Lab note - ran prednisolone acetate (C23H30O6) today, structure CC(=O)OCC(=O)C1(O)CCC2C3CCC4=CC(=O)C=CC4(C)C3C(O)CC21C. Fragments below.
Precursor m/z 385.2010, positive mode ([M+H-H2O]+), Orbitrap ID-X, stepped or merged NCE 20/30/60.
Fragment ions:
strong (>30%): 147.0807 [C10H11O+] 121.0650 [C8H9O+] 43.0179 [C2H3O+] 171.0810 [C12H11O+] 173.0966 [C12H13O+] 223.1124 [C16H15O+]
medium (5-30%): 135.0805 [C9H11O+] 289.1599 [C21H21O+] 307.1703 [C21H23O2+] 239.1433 [C17H19O+] 385.2018 [C23H29O5+] 101.0231 [C4H5O3+] 237.1283 [C17H17O+] 105.0703 [C8H9+] 91.0546 [C7H7+] 119.0861 [C9H11+] 265.1592 [C19H21O+] 279.1754 [C20H23O+] 158.0735 [C11H10O+]
